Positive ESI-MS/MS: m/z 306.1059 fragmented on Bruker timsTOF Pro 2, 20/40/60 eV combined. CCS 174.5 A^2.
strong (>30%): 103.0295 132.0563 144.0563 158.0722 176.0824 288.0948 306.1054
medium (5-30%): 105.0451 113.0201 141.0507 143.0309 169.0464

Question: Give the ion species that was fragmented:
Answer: [M+H]+
Question: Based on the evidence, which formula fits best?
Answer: C15H13F2N3O2
Question: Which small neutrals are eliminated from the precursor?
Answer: H2O (water) to 288.0948
Question: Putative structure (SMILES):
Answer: N#Cc1ccc(NCC(O)COc2ccc(F)c(F)c2)nc1
